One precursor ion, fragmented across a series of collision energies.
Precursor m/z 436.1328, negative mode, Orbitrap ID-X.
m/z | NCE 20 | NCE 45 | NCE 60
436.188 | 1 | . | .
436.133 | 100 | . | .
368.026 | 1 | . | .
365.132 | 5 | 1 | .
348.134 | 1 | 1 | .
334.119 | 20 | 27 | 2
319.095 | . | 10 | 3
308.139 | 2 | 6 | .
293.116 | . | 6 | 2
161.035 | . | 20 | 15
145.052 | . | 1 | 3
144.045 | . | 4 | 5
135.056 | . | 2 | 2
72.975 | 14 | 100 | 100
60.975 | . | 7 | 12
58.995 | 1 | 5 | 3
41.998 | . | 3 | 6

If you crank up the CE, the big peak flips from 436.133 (C23H22N3O4S-) to 72.975 (C2HOS-).
adduct	[M-H]-
formula	C23H23N3O4S
name	N-(4-{[2-(5-METHOXY-1H-INDOL-3-YL)ETHYL]CARBAMOYL}PHENYL)-5,6-DIHYDRO-1,4-OXATHIINE-2-CARBOXAMIDE
smiles	COc1ccc2[nH]cc(CCNC(=O)c3ccc(NC(=O)C4=CSCCO4)cc3)c2c1
